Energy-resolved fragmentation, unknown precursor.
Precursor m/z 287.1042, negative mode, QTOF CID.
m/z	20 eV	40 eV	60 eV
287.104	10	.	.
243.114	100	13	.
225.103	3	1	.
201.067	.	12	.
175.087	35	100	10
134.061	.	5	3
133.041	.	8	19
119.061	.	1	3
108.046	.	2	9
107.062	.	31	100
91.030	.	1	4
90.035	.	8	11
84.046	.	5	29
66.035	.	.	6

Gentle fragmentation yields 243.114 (C14H15N2O2-) as the main ion, while stronger fragmentation makes 107.062 (C6H7N2-) the main ion.
1. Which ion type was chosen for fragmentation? [M-H]-
2. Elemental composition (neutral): C15H16N2O4
3. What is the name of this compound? 1-[(3-cyclopropaneamidophenyl)carbamoyl]cyclopropane-1-carboxylic acid
4. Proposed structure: OC(=O)C1(C(=O)Nc2cccc(NC(=O)C3CC3)c2)CC1
